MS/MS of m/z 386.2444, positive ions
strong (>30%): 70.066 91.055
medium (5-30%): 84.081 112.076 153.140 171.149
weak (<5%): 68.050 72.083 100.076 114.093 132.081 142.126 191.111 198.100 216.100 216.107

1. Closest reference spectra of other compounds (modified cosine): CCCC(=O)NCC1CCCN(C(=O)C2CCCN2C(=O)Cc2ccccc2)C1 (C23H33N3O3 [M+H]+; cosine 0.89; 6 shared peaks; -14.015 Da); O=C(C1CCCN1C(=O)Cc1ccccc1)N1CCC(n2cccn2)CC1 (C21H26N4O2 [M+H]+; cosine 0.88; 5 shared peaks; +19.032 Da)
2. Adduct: [M+H]+
3. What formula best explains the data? C22H31N3O3
4. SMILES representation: C(CC)NC(=O)C1CCCN(C(=O)C2CCCN2C(=O)Cc2ccccc2)C1
5. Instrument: Bruker timsTOF Pro 2
6. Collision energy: 60 eV
7. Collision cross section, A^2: 191.2
